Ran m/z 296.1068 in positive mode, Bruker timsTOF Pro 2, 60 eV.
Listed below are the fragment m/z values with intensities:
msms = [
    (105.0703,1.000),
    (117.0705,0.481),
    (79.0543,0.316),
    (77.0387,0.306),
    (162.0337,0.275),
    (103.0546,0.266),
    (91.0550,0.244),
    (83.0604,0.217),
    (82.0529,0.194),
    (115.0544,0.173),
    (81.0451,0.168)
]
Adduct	[M+H]+
Neutral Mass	295.0991
Precursor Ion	C13H18N3O3S+
Fragments	117.0705 C9H9+, 105.0703 C8H9+, 103.0546 C8H7+, 91.0550 C7H7+, 83.0604 C4H7N2+, 82.0529 C4H6N2+, 79.0543 C6H7+, 77.0387 C6H5+
Diagnostic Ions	91.0550 = benzyl/tropylium; 77.0387 = phenyl
Formula	C13H17N3O3S
Rdbe	7
Groups	alcohol, sulfonamide, benzene ring, imidazole
Name	N-{[4-(2-hydroxyethyl)phenyl]methyl}-1-methyl-1H-imidazole-4-sulfonamide
Smiles	Cn1cnc(S(=O)(=O)NCc2ccc(CCO)cc2)c1
